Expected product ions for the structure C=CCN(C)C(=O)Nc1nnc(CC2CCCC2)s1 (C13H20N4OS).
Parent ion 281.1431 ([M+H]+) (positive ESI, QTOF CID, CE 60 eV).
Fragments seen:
m/z 69.0087|0.30 = C2HN2O+;69.0701|0.05 = C5H9+;70.0654|0.13 = C4H8N+;71.9907|0.03;74.0058|0.17;83.0864|0.08 = C6H11+;85.9695|0.22;91.0554|0.02;95.0601|0.03 = C5H7N2+;98.0606|0.24 = C5H8NO+;99.0015|0.49 = C3H3N2S+;100.9807|0.37;114.0121|0.04 = C3H4N3S+;115.0190|0.03;116.0282|0.05 = C3H6N3S+;127.9917|0.04 = C3H2N3OS+;140.9987|0.04 = C4H3N3OS+;142.0075|1.00 = C4H4N3OS+;154.0086|0.03 = C5H4N3OS+;210.0704|0.39 = C9H12N3OS+
